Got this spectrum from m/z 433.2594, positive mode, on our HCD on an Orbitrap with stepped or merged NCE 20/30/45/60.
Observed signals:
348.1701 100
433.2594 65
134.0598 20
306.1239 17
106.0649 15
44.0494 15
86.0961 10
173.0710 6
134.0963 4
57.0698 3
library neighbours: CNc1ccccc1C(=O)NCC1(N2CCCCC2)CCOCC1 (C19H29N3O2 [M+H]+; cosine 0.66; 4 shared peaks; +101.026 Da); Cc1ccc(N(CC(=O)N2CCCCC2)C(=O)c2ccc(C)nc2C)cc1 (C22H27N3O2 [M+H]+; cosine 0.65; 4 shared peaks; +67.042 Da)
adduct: [M+H]+
candidate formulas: C26H32N4O2 (-0.9 ppm), C23H38F2O3S (+2.7 ppm), C23H33FN4O3 (-3.6 ppm), C19H37FN6S2 (+3.7 ppm), C24H37N2O3P (-4.8 ppm); 41 CHNOPSFCl formulas within 5 ppm
formula: C26H32N4O2
precursor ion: C26H33N4O2+
smiles: CCCCN1CC(c2nc3ccccc3n2CC(=O)N(c2ccccc2)C(C)C)CC1=O
